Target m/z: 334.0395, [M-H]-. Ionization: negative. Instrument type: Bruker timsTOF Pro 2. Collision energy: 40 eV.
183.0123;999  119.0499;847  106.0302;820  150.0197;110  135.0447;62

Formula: C15H13NO6S
Fragments: 183.0123 C8H7O3S-, 150.0197 C7H4NO3-, 119.0499 C8H7O-, 106.0302 C6H4NO-
Groups: carboxylic acid, phenol, aniline nitrogen, sulfonamide, benzene ring
Name: 4-(1,3-dihydro-2-benzofuran-5-sulfonamido)-3-hydroxybenzoic acid
Smiles: O=C(O)c1ccc(NS(=O)(=O)c2ccc3c(c2)COC3)c(O)c1
